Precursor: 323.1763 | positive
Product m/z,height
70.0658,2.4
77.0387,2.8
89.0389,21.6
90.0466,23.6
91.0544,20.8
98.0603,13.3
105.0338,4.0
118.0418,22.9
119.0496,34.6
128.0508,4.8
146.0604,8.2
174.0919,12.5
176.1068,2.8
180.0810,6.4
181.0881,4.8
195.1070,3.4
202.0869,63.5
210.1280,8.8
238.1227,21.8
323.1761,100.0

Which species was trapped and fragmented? [M+H]+
Calculate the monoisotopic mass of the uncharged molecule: 322.1681
Formulas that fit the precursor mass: C15H25F3N2S (-0.1 ppm), C14H28Cl2N4 (-0.2 ppm), C11H24FN6O2P (+2.4 ppm), C20H22N2O2 (+2.8 ppm); 28 CHNOPSFCl formulas within 10 ppm
What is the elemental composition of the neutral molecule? C20H22N2O2
State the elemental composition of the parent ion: C20H23N2O2+
Annotation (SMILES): CCc1cccc(NC(=O)c2ccc(CN3CCCC3=O)cc2)c1
Instrument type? Bruker timsTOF Pro 2
Which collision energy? 20/40/60 eV combined
CCS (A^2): 190.1
